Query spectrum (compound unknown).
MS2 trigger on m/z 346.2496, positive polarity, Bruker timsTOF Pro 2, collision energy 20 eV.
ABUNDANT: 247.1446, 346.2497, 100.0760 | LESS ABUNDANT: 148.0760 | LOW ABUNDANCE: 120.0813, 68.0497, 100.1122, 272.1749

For [M+H]+ the neutral molecule weighs 346.2496 - 1.0073 = 345.2423.
Against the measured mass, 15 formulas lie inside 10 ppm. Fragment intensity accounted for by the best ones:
C20H31N3O2 +2.0 ppm, 99%
C10H29F2N9O2 +3.2 ppm, 61%
C13H28FN9O +6.5 ppm, 28%
Looks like C20H31N3O2 is the answer: fragments fit, +2.0 ppm, RDBE 7.
The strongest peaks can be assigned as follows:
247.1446 C14H19N2O2+, loss of C6H13N
148.0760 C9H10NO+, loss of C11H22N2O
120.0813 C8H10N+, loss of C12H22N2O2
100.0760 C5H10NO+, loss of C15H22N2O
Substructures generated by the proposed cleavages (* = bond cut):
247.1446 *C(CNC(=O)C1CC(OC)CN1)c1ccccc1
148.0760 *C(=O)NCC(*)c1ccccc1
120.0813 *NCC(*)c1ccccc1
100.0760 *C1CC(OC)CN1
The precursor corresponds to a C20H31N3O2 species with structure COC1CNC(C(=O)NCC(c2ccccc2)N2CCC(C)CC2)C1.
